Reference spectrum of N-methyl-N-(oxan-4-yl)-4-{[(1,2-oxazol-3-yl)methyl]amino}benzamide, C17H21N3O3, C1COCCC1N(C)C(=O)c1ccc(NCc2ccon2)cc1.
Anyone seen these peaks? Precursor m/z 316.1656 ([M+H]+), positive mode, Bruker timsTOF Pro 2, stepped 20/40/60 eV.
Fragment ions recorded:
Strong, >30%: 201.0664 [C11H9N2O2+]
Medium, 5-30%: 104.0500 [C7H6N+] / 105.0578 [C7H7N+] / 132.0450 [C8H6NO+] / 316.1660 [C17H22N3O3+]
Weak, <5%: 77.0388 [C6H5+] / 120.0446 [C7H6NO+] / 159.0558 [C9H7N2O+]
CCS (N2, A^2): 180.5
